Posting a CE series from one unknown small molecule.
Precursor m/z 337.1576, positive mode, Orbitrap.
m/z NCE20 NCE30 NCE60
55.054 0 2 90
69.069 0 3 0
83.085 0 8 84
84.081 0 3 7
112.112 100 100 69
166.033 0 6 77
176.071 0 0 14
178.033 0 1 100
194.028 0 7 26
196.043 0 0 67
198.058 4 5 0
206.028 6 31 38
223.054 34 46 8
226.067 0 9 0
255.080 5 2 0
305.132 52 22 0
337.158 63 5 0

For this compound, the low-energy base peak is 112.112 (C7H14N+) and the high-energy base peak is 178.033 (C9H8NOS+).
Adduct	[M+H]+
Formula	C17H24N2O3S
Smiles	COC(=O)c1c(NC(=O)CNC2CCCCC2)sc2c1CCC2
